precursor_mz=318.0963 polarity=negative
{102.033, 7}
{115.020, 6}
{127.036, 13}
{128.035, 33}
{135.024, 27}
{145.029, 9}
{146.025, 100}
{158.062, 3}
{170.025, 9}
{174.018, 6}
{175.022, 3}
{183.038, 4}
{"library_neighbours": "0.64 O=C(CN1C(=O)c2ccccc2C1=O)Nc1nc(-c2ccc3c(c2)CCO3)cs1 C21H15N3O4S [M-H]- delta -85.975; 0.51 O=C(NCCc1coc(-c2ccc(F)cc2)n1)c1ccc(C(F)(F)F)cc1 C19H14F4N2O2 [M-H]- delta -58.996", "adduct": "[M-H]-", "neutral_mass": "319.1031", "candidate_formulas": "C14H16F3NO4 (+1.4 ppm), C11H17F4NO5 (-2.2 ppm), C10H18N5O5P (-3.1 ppm), C11H23ClFNO4S (+4.8 ppm), C20H14FNO2 (+8.5 ppm); 59 CHNOPSFCl formulas within 10 ppm", "formula": "C14H16F3NO4", "fragments": "145.029 C9H5O2-, 128.035 C5H6NO3-, 127.036 C7H5F2-", "smiles": "COC(C(=O)NC1COCC1O)c1ccccc1C(F)(F)F", "instrument": "Bruker timsTOF Pro 2", "collision_energy": "60 eV", "ccs": "166.4"}
